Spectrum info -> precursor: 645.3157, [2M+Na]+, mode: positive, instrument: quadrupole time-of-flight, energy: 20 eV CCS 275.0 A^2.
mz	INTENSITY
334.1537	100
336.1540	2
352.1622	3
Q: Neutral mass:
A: 311.1634
Q: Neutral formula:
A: C18H21N3O2
Q: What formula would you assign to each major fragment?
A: 334.1537 C18H21N3NaO2+
